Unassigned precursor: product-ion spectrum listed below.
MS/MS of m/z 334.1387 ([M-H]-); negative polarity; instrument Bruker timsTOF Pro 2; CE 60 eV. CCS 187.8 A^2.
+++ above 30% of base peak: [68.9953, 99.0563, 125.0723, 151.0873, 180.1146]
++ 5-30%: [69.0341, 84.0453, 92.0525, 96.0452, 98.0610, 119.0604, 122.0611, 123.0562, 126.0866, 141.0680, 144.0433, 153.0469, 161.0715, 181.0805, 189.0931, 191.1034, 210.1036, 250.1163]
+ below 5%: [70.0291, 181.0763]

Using [M-H]-, the arithmetic 334.1387 + 1.0073 gives 335.1460 Da for M.
Taking C14H20F3N3O3 from the 44 candidates at 10 ppm (+0.9 ppm error, RDBE 5).
Can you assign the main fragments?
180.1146 C9H14N3O-, loss of C5H5F3O2
151.0873 C8H11N2O-, loss of C6H8F3NO2
125.0723 C6H9N2O-, loss of C8H10F3NO2
119.0604 C7H7N2-, loss of C7H12F3NO3
99.0563 C4H7N2O-, loss of C10H12F3NO2
98.0610 C5H8NO-, loss of C9H11F3N2O2
68.9953 CF3-, loss of C13H19N3O3
Pretty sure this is CC(=O)N1CC(NC(=O)C2CN(C(C)=O)C2)CCC1C(F)(F)F - formula checks out as C14H20F3N3O3.
